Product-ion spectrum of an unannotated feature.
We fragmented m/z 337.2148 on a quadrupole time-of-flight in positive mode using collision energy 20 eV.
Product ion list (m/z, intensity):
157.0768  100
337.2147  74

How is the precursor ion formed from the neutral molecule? [M+H]+
Which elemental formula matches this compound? C19H24N6
Structure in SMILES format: CC(C)c1nc2n(n1)CC(NCc1ccc(-n3cccn3)cc1)CC2
Which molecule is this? 2-(propan-2-yl)-N-{[4-(1H-pyrazol-1-yl)phenyl]methyl}-5H,6H,7H,8H-[1,2,4]triazolo[1,5-a]pyridin-6-amine
